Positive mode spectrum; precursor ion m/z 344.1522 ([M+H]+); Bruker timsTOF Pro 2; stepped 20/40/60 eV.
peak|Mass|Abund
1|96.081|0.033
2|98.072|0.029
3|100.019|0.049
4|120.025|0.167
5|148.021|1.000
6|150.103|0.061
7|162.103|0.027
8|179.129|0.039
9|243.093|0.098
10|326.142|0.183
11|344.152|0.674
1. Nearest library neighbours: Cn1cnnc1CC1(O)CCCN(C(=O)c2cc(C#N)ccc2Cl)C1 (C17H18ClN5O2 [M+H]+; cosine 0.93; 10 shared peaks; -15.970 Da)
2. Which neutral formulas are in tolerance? C17H18FN5O2 (+1.4 ppm), C17H26FNOS2 (+2.7 ppm), C14H22FN5O2S (-8.5 ppm), C14H19F6N3 (-9.9 ppm); 50 CHNOPSFCl formulas within 10 ppm
3. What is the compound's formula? C17H18FN5O2
4. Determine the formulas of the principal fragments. 326.142 C17H17FN5O+, 148.021 C8H3FNO+, 120.025 C7H3FN+
5. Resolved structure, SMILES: N#Cc1cc(C(=O)N2CCCC(O)(Cc3nncn3C)C2)ccc1F
